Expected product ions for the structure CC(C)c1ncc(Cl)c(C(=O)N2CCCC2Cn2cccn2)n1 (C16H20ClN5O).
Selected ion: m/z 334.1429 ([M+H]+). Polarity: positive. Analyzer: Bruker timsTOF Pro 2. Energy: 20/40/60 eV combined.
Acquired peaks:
mz = 85.9800; 110.0607; 112.9907; 155.0375; 238.1113; 266.1070; 334.1439
Relative intensity = 11; 2; 36; 33; 9; 100; 24
assignment = -; C6H8NO+; C4H2ClN2+; C7H8ClN2+; C12H17ClN3+; C13H17ClN3O+; C16H21ClN5O+
